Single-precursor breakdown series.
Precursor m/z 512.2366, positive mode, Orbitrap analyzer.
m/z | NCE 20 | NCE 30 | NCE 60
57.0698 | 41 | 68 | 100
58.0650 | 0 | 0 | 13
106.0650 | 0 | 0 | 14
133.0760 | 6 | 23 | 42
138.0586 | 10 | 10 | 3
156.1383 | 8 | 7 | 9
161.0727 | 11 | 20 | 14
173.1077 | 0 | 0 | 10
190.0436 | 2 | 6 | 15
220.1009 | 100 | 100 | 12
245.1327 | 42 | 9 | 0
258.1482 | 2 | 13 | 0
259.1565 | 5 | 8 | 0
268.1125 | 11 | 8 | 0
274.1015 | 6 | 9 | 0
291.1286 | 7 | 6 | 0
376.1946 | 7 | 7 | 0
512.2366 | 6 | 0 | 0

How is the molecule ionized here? [M+H]+
Q: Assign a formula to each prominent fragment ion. 58.0650 C3H8N+; 57.0698 C4H9+
Give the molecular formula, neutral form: C23H37N5O4S2
Known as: Litronesib
Tentative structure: CCNCCS(=O)(=O)NCC1(c2ccccc2)SC(NC(=O)C(C)(C)C)=NN1C(=O)C(C)(C)C
